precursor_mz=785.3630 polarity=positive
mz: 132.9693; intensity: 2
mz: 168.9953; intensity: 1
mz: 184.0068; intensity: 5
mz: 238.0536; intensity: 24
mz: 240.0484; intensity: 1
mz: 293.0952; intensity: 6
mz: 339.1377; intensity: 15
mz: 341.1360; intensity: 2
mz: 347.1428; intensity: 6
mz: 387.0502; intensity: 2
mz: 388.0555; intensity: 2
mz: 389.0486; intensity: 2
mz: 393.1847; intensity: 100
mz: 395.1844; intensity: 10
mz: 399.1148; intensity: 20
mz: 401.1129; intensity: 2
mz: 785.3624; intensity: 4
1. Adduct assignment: [2M+H]+
2. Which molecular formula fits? C20H28N2O4S
3. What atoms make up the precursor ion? C40H57N4O8S2+
4. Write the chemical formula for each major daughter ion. 293.0952 C14H17N2O3S+; 238.0536 C11H12NO3S+; 184.0068 C7H6NO3S+
5. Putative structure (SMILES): CCOC1CC2(CCN(C(=O)c3cccc(S(=O)(=O)NCC4CC4)c3)C2)C1
6. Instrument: Bruker timsTOF Pro 2
7. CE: stepped 20/40/60 eV
8. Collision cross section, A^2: 277.4
